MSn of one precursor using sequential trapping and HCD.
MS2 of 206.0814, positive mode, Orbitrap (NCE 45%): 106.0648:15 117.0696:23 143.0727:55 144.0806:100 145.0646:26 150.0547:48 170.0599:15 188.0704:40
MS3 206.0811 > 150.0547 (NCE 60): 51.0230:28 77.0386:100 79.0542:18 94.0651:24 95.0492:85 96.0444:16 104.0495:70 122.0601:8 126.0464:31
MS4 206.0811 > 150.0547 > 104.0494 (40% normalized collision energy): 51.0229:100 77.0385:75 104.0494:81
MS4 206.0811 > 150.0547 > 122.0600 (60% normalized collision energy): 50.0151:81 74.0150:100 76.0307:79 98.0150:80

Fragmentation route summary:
C11H12NO3+ -(C3H4O)-> C8H8NO2+ -(CH2O2)-> C7H6N+
C11H12NO3+ -(C3H4O)-> C8H8NO2+ -(CO)-> C7H8NO+
Adduct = [M+H]+
Formula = C11H11NO3
Smiles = O=C1CCCc2cc(C(=O)O)ccc2N1
